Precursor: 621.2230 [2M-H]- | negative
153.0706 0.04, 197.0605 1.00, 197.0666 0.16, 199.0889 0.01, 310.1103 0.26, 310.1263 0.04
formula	C18H17NO4
precursor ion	C36H33N2O8-
groups	carboxylic acid; amide; benzene ring; morpholine
smiles	O=C(O)C1COCCN1C(=O)c1ccc(-c2ccccc2)cc1
name	4-{[1,1'-biphenyl]-4-carbonyl}morpholine-3-carboxylic acid
instrument	Bruker timsTOF Pro 2
collision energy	40 eV
ccs	243.4
